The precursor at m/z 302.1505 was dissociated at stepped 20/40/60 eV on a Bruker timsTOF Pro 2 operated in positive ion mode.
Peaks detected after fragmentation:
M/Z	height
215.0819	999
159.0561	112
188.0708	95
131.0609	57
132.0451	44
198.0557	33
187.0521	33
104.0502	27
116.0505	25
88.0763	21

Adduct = [M+H]+
Formula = C16H19N3O3
Smiles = OC1CCN(Cc2c[nH]nc2-c2ccc3c(c2)OCCO3)C1
